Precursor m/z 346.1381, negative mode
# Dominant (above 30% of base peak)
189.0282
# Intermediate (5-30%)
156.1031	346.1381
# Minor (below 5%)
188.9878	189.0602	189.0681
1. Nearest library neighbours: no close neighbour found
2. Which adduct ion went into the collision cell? [M-H]-
3. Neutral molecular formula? C15H20F3N3O3
4. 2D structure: Cn1nc(C(F)(F)F)cc1CC(=O)N1CCCC(CCC(=O)O)C1
5. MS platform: Orbitrap ID-X
6. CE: NCE 20
